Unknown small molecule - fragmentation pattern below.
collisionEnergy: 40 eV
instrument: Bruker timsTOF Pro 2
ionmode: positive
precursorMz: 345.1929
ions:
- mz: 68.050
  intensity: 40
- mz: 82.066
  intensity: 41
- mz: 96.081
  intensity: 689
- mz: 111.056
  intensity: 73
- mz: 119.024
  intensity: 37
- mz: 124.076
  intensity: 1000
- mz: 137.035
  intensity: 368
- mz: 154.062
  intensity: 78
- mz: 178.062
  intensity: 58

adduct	[M+H]+
formula	C18H24N4O3
name	1-[6-(cyclopentyloxy)pyridin-3-yl]-3-(1-cyclopropyl-5-oxopyrrolidin-3-yl)urea
smiles	O=C(Nc1ccc(OC2CCCC2)nc1)NC1CC(=O)N(C2CC2)C1
